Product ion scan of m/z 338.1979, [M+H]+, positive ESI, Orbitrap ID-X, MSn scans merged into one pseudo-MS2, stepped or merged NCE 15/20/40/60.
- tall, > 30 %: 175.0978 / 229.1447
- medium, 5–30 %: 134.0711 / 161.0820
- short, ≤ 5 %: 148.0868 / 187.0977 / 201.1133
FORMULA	C19H23N5O
FRAGMENTS	229.1447 C13H17N4+, 175.0978 C9H11N4+, 161.0820 C8H9N4+
GROUPS	pyridine, piperidine, imidazole
SMILES	Cc1cccc(OCC2CCCN(c3nc4cccnc4n3C)C2)n1
